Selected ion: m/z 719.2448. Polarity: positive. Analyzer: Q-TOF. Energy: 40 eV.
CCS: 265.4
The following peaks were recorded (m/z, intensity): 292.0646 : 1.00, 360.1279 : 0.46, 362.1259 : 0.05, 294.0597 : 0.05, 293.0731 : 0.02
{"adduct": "[2M+H]+", "formula": "C19H21NO4S", "fragments": "360.1279 C19H22NO4S+, 292.0646 C14H14NO4S+", "rdbe": "10", "smiles": "CS(=O)(=O)c1cccc(C(=O)Nc2cccc(OC3CCCC3)c2)c1"}
